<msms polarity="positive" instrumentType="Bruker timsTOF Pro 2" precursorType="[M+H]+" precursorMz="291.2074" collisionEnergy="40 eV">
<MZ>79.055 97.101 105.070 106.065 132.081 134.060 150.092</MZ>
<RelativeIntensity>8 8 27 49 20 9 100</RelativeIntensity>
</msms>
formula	C17H26N2O2
smiles	O=C(N)C(NCCOC1CCCCC1C)c1ccccc1
